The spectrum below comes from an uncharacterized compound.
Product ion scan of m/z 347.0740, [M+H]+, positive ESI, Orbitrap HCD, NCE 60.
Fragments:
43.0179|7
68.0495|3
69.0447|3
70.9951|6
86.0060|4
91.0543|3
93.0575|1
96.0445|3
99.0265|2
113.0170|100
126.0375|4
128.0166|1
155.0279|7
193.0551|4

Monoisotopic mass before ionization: 346.0671
Formula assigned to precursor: C14H15N6OS2+
Suggest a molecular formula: C14H14N6OS2
Q: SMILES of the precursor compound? c1(-c2nnc(SCc3csc(NC(C)=O)n3)n2C)ccncc1
